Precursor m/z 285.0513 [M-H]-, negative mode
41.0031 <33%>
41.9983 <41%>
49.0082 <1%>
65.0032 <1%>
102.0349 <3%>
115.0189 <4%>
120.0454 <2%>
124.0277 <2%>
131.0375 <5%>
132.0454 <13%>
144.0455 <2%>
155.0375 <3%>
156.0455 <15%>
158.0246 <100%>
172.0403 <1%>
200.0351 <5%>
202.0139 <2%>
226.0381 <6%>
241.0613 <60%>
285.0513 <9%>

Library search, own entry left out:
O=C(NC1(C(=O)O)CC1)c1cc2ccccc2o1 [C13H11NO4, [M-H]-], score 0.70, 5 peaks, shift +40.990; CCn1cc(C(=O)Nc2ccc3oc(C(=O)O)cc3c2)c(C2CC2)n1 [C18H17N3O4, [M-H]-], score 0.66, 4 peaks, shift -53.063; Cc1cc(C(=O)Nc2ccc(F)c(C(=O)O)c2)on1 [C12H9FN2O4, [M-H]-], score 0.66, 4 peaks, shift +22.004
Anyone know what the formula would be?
C14H10N2O5
What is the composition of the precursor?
C14H9N2O5-
Functional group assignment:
carboxylic acid, amide, benzene ring, furan
Which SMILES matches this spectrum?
o1c(C(=O)O)cc2cc(NC(=O)c3cc(C)no3)ccc12
Which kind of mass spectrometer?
Orbitrap ID-X, MSn scans merged into one pseudo-MS2
Which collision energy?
stepped or merged NCE 15/20/40/60
